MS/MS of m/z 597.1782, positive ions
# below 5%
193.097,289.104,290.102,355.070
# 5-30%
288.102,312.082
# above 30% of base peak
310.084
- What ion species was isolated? [2M+Na]+
- Assigned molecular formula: C11H17N3O4S
- Enter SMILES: Cc1cc(C(=O)N2CCCC(NS(C)(=O)=O)C2)on1
- Instrument: Bruker timsTOF Pro 2
- Which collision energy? 20/40/60 eV combined
- Collision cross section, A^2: 221.7
